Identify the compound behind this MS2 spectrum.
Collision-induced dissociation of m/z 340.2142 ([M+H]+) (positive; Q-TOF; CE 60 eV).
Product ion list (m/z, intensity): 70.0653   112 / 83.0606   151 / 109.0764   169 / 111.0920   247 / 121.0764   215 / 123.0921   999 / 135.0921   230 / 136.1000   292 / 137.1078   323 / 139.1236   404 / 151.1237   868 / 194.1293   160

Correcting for [M+H]+, the parent compound comes out at 340.2142 - 1.0073 = 339.2069 Da.
At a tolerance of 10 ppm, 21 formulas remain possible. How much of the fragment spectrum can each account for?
C16H26FN5O2 -0.4 ppm, 100%
C17H30N3O2P -1.9 ppm, 100%
C18H30ClN3O -2.4 ppm, 100%
C19H25N5O +3.0 ppm, 100%
Equal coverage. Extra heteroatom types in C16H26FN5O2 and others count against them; C19H25N5O stands (+3.0 ppm, RDBE 10).
Fragment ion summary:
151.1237 C9H15N2+, loss of C10H11N3O
139.1236 C8H15N2+, loss of C11H11N3O
137.1078 C8H13N2+, loss of C11H13N3O
136.1000 C8H12N2+, loss of C11H14N3O
135.0921 C8H11N2+, loss of C11H15N3O
123.0921 C7H11N2+, loss of C12H15N3O
121.0764 C7H9N2+, loss of C12H17N3O
111.0920 C6H11N2+, loss of C13H15N3O
109.0764 C6H9N2+, loss of C13H17N3O
Q: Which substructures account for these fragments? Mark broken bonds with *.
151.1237 *Cc1c(CC)nn(C)c1CC
139.1236 *c1c(CC)nn(C)c1CC
137.1078 *c1c(CC)nn(C)c1CC
136.1000 *c1c(CC)nn(C)c1CC
Annotation: CCc1nn(C)c(CC)c1CNC(=O)NC(C)c1ccc(C#N)cc1, C19H25N5O
